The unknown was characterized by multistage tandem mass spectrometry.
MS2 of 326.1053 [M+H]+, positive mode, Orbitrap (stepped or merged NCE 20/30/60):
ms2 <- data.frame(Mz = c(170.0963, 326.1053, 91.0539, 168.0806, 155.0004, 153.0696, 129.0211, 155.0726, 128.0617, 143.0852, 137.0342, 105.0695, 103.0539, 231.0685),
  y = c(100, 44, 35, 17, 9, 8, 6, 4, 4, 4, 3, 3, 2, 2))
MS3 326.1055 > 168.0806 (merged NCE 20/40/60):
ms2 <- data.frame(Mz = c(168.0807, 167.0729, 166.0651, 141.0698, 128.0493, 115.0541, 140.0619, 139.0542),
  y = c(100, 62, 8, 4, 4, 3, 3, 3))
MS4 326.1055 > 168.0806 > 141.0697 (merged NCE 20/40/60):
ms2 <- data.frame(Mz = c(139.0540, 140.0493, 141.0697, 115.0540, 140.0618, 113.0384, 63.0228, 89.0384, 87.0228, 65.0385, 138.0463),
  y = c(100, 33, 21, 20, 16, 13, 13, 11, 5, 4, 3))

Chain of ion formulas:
C18H17ClN3O+ -(C6H7ClN2O)-> C12H10N+ -(CHN)-> C11H9+
Which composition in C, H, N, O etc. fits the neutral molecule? C18H16ClN3O. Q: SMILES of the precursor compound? O=C(Nc1ccc(Cl)nc1)C(Cc1ccccc1)n1cccc1.
